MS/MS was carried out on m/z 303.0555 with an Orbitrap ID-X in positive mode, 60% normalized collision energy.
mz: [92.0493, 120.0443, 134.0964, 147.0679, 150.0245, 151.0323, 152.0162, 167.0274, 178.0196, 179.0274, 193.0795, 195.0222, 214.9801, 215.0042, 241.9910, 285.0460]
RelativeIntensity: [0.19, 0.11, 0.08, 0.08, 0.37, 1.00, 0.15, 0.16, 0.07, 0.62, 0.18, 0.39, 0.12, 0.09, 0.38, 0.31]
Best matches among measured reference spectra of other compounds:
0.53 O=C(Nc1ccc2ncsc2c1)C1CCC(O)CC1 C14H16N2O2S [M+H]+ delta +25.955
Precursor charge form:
[M+H]+
Monoisotopic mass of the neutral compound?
302.0490
Candidate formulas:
C8H13F2N2O6P (+1.0 ppm), C11H15N2O4PS (-2.6 ppm), C11H12F2N4S2 (+3.6 ppm), C19H11O2P (-4.8 ppm), C10H14ClF3N2OS (+4.9 ppm); 34 CHNOPSFCl formulas within 5 ppm
Based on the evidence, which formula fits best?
C11H15N2O4PS
Determine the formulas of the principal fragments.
285.0460 C11H14N2O3PS+, 241.9910 C8H7N2O3PS+, 215.0042 C7H8N2O2PS+, 193.0795 C10H13N2S+, 179.0274 C8H7N2OS+, 167.0274 C7H7N2OS+, 151.0323 C7H7N2S+, 150.0245 C7H6N2S+
Inferred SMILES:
o1c(-c2nc(N)sc2CC(C)C)ccc1P(=O)(O)O
